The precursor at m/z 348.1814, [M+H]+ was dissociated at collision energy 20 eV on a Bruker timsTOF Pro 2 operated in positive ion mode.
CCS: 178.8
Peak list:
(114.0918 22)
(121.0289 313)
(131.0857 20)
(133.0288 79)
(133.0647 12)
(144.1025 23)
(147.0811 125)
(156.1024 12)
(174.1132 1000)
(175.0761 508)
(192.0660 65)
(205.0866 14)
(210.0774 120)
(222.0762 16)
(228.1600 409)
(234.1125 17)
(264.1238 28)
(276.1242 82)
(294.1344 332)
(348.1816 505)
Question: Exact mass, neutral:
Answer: 347.1733
Question: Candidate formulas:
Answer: C12H23ClFN9 (-2.2 ppm), C19H25NO5 (+2.5 ppm), C17H30FNOS2 (-3.3 ppm), C12H28ClF2N5S (+5.5 ppm), C12H25F4N5S (-7.4 ppm); 39 CHNOPSFCl formulas within 10 ppm
Question: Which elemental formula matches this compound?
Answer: C19H25NO5
Question: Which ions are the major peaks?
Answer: 294.1344 C15H20NO5+, 175.0761 C11H11O2+, 174.1132 C8H16NO3+, 147.0811 C10H11O+, 121.0289 C7H5O2+
Question: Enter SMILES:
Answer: c1cccc(OCC2CC2)c1C(=O)N(CCC(=O)O)C1CCOCC1
